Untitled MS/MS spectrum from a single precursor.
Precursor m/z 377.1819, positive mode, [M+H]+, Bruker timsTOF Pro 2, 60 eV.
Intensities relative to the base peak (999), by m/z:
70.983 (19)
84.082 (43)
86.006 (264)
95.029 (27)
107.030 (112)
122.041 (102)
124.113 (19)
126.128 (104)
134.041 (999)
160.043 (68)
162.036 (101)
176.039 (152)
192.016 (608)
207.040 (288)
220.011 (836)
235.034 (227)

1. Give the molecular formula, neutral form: C19H25FN4OS
2. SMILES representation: CCCN1CCC(NC(=O)c2cnc(SC)n2-c2ccc(F)cc2)CC1
